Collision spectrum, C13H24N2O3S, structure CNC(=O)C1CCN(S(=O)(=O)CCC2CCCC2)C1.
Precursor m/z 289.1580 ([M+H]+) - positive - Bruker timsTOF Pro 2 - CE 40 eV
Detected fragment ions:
m_z:68.050 | intensity:19 | ann:C4H6N+
m_z:69.058 | intensity:16 | ann:C4H7N+
m_z:69.070 | intensity:31 | ann:C5H9+
m_z:70.066 | intensity:100 | ann:C4H8N+
m_z:80.050 | intensity:3 | ann:C5H6N+
m_z:82.065 | intensity:6 | ann:C5H8N+
m_z:84.081 | intensity:10 | ann:C5H10N+
m_z:86.061 | intensity:16 | ann:C4H8NO+
m_z:96.045 | intensity:4 | ann:C5H6NO+
m_z:97.102 | intensity:51 | ann:C7H13+
m_z:98.061 | intensity:68 | ann:C5H8NO+
m_z:100.022 | intensity:26 | ann:C4H6NS+
m_z:100.076 | intensity:63 | ann:C5H10NO+
m_z:111.092 | intensity:26 | ann:C6H11N2+
m_z:118.034 | intensity:8 | ann:C4H8NOS+
m_z:127.087 | intensity:9 | ann:C6H11N2O+
m_z:129.103 | intensity:18 | ann:C6H13N2O+
m_z:144.012 | intensity:5 | ann:C5H6NO2S+
m_z:162.023 | intensity:14 | ann:C5H8NO3S+
m_z:230.122 | intensity:7 | ann:C11H20NO2S+
Ion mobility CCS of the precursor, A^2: 172.1
